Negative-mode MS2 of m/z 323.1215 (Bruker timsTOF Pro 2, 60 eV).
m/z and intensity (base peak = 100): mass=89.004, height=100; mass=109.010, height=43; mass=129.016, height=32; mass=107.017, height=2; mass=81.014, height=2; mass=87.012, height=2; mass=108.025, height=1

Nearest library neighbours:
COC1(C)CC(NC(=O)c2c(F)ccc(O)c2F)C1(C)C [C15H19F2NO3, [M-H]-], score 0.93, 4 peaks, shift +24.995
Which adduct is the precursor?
[M-H]-
Calculate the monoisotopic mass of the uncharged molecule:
324.1285
Formulas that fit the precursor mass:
C16H18F2N2O3 (+0.7 ppm), C13H23Cl2FN4 (+1.2 ppm), C10H20N4O8 (+2.0 ppm), C9H15F3N8O2 (+5.5 ppm), C13H22F2N2O3S (-9.7 ppm); 50 CHNOPSFCl formulas within 10 ppm
Which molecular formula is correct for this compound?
C16H18F2N2O3
Major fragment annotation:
129.016 C6H3F2O-, 109.010 C6H2FO-, 89.004 C6HO-
Annotated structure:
Fc1c(O)ccc(F)c1C(=O)NC1CCN(C(=O)C2CC2)CC1
